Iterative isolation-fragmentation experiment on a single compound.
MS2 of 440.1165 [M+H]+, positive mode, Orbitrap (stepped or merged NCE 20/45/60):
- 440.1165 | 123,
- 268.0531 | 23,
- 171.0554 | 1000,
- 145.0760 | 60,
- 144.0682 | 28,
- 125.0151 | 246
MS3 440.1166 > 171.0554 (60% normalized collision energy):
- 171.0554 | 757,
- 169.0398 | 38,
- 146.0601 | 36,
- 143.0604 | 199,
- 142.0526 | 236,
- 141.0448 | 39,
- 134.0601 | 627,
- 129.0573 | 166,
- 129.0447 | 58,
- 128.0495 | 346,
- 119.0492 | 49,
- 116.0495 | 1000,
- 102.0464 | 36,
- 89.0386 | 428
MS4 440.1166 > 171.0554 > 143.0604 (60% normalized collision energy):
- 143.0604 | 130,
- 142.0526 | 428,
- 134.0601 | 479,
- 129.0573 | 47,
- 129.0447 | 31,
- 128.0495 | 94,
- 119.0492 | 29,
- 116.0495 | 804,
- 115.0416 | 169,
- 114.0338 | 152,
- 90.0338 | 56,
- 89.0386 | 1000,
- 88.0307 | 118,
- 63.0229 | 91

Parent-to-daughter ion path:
C26H19ClN3O2+ -(C16H12ClNO)-> C10H7N2O+ -(CO)-> C9H7N2+
Formula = C26H18ClN3O2
Name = Entasobulin
Smiles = c1c(NC(=O)C(=O)c2cn(Cc3ccc(Cl)cc3)c3ccccc23)ccc2ncccc12
